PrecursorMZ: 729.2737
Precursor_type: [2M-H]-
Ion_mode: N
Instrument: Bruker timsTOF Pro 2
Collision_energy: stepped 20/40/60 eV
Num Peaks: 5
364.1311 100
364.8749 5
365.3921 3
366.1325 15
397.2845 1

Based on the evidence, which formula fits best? C17H23N3O4S
What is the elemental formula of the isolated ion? C34H45N6O8S2-
